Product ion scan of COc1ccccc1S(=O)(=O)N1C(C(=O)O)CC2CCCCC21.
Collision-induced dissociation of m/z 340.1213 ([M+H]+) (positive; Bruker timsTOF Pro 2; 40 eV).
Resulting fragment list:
TALL (> 30 %): m/z 77.039 [C6H5+] / 79.054 [C6H7+] / 171.012 [C7H7O3S+]
MEDIUM (5–30 %): m/z 81.070 [C6H9+] / 95.049 [C6H7O+] / 107.085 [C8H11+] / 123.045 [C7H7O2+] / 124.113 [C8H14N+] / 135.081 [C9H11O+] / 173.009 / 294.116 [C15H20NO3S+]
SHORT (≤ 5 %): m/z 91.054 [C7H7+] / 107.049 [C7H7O+] / 117.070 [C9H9+] / 122.097 [C8H12N+] / 123.105 [C8H13N+] / 214.053 [C9H12NO3S+]
CCS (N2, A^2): 166.8
